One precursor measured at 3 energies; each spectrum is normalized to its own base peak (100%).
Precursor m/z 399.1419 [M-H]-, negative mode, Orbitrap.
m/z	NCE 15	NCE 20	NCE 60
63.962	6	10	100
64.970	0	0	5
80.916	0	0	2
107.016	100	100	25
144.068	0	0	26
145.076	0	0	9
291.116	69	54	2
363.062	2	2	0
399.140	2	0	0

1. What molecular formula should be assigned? C18H28N2O4S2
2. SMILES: CCCS(=O)(=O)N1CCCc2cc(NS(=O)(=O)C3CCCCC3)ccc21
